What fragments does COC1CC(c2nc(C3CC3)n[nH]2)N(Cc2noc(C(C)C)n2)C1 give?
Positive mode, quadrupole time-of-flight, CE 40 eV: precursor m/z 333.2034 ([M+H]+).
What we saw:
80.0499|80 <C5H6N+>
86.0608|506 <C4H8NO+>
95.0612|56 <C5H7N2+>
110.0720|220 <C5H8N3+>
112.0767|175 <C6H10NO+>
122.0721|563 <C6H8N3+>
132.0566|59 <C7H6N3+>
133.0770|45 <C8H9N2+>
136.0880|743 <C7H10N3+>
148.0881|62 <C8H10N3+>
150.1041|31 <C8H12N3+>
160.0881|729 <C9H10N3+>
162.1036|148 <C9H12N3+>
172.0882|43 <C10H10N3+>
174.1036|70 <C10H12N3+>
189.1144|656 <C10H13N4+>
190.0978|42 <C10H12N3O+>
192.1139|70 <C10H14N3O+>
221.1408|999 <C11H17N4O+>
224.1402|299 <C11H18N3O2+>
CCS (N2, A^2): 182.8
